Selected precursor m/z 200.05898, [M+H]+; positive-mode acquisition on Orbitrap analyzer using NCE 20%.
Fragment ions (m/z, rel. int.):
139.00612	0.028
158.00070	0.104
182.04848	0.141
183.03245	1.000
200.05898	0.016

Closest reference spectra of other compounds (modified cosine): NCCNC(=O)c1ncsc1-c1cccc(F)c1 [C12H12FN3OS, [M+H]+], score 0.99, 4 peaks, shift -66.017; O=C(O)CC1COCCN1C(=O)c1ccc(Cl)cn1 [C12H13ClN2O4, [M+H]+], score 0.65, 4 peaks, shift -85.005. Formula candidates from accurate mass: C5H13NO5S (+1.3 ppm), C8H10ClN3O (+2.3 ppm), C7H10N3O2P (+3.2 ppm), C5H11ClFN3O2 (-3.4 ppm). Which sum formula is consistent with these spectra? C8H10ClN3O. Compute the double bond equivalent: 5. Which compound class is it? Organoheterocyclic compounds > Pyridines and derivatives > Pyridinecarboxylic acids and derivatives. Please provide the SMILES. c1cc(C(=O)NCCN)ncc1Cl. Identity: Lazabemide.
